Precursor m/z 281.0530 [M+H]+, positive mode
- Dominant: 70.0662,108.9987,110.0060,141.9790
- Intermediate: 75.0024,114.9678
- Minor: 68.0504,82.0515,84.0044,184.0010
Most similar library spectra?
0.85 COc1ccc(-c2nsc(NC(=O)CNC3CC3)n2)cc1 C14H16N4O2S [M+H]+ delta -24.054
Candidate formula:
C11H12N4OS2
Q: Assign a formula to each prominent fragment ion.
184.0010 C6H6N3S2+, 70.0662 C4H8N+, 68.0504 C4H6N+
Tentative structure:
O=C(Nc1nc(-c2cccs2)ns1)C1CCCN1
MS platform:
Bruker timsTOF Pro 2
Collision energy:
60 eV
CCS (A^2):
165.9
